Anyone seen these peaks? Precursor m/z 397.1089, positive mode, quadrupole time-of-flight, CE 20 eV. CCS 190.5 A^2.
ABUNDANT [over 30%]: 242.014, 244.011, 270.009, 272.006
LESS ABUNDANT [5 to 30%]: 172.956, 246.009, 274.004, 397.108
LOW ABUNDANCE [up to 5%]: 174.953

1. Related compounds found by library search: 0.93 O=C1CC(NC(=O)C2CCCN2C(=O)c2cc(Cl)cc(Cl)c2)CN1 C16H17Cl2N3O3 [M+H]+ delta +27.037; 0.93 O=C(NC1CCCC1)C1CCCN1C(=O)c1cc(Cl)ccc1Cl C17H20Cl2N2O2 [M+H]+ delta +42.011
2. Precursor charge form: [M+H]+
3. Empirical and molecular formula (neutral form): C19H22Cl2N2O3
4. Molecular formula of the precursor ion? C19H23Cl2N2O3+
5. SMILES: O=C(C1CCCN1C(=O)c1cc(Cl)ccc1Cl)N1CCOC2(CCC2)C1
